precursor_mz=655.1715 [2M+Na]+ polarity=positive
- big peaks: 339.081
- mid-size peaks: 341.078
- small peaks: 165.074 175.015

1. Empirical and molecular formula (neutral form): C13H20N2O3S2
2. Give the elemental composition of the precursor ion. C26H40N4NaO6S4+
3. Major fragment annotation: 339.081 C13H20N2NaO3S2+
4. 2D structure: CNS(=O)(=O)CC(=O)NCc1cc2c(s1)CCCCC2
5. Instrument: Bruker timsTOF Pro 2
6. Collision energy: 20/40/60 eV combined
7. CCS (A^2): 250.5
